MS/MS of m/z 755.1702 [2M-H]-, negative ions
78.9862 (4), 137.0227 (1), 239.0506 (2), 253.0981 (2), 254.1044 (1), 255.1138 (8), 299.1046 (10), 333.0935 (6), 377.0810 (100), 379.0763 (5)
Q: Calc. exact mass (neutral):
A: 378.0886
Q: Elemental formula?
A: C17H18N2O6S
Q: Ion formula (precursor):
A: C34H35N4O12S2-
Q: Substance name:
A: 5-{[(1-methanesulfonyl-2,3-dihydro-1H-indol-5-yl)formamido]methyl}-2-methylfuran-3-carboxylic acid
Q: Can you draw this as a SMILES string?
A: C1Cc2cc(C(=O)NCc3cc(C(=O)O)c(C)o3)ccc2N1S(C)(=O)=O
Q: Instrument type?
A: Bruker timsTOF Pro 2
Q: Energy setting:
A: 40 eV
Q: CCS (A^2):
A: 256.1
